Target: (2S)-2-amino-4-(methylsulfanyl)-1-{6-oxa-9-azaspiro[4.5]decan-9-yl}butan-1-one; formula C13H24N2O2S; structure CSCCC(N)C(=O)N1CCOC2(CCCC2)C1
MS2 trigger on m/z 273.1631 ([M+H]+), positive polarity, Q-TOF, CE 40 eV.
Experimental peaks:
moz = [61.0105,72.0448,74.0600,79.0540,81.0700,97.0883,98.0968,99.0552,104.0533,124.1124,142.1229,152.1068,225.1597]
rel = [3,7,8,5,25,2,6,2,23,4,100,6,12]
label = ["C2H5S+","C3H6NO+","C3H8NO+","C6H7+","C6H9+","C6H11N+","C6H12N+","C4H7N2O+","C4H10NS+","C8H14N+","C8H16NO+","C9H14NO+","C12H21N2O2+"]
